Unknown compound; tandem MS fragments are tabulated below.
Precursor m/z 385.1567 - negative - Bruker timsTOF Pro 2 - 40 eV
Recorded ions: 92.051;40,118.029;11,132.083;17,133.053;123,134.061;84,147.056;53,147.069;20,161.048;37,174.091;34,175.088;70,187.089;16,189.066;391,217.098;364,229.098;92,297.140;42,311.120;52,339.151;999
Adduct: [M+HCOO]-
Neutral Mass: 340.1587
Precursor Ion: C21H22FN2O4-
Fragments: 339.151 C20H20FN2O2-, 229.098 C13H13N2O2-, 217.098 C12H13N2O2-, 189.066 C10H9N2O2-, 133.053 C8H7NO-
Neutral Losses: CH2O2 (formic acid from the adduct) to 339.151
Formula: C20H21FN2O2
Rdbe: 11
Groups: amide, benzene ring, aryl fluoride
Smiles: CC(=O)Nc1ccc(C(=O)N(CCc2cccc(F)c2)C2CC2)cc1
